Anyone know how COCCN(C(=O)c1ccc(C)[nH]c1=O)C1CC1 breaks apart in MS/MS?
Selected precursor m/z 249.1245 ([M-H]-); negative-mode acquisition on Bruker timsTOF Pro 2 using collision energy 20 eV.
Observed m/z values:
134.0249 7 = C7H4NO2-
134.0619 6
148.0755 7
150.0560 4 = C8H8NO2-
191.0827 11 = C10H11N2O2-
217.0980 66 = C12H13N2O2-
249.1250 100 = C13H17N2O3-
Ion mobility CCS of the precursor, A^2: 158.2
